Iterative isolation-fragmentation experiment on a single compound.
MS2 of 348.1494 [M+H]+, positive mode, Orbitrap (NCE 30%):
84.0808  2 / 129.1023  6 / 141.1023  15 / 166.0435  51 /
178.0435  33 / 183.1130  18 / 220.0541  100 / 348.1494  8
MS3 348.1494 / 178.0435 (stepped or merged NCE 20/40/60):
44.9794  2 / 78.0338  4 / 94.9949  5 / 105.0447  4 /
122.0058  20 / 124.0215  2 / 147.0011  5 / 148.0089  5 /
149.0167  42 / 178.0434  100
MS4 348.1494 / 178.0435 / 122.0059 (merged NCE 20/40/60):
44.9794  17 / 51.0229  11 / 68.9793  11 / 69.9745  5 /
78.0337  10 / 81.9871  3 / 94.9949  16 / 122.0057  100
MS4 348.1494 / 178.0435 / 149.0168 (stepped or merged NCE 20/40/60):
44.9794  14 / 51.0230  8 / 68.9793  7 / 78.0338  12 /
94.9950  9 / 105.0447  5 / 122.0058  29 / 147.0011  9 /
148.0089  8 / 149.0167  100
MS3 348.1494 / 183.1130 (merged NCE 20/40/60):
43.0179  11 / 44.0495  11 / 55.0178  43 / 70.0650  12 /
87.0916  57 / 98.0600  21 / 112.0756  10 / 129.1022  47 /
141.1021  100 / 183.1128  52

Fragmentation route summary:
C16H22N5O2S+, minus C8H14N2O2 gives C8H8N3S+, minus C2H4N2 gives C6H4NS+
C16H22N5O2S+, minus C8H14N2O2 gives C8H8N3S+, minus CH3N gives C7H5N2S+
C16H22N5O2S+, minus C7H7N3S gives C9H15N2O2+
Question: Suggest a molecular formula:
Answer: C16H21N5O2S
Question: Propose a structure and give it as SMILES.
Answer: CC(=O)N1CCN(C(=O)CCNc2ncnc3scc(C)c23)CC1
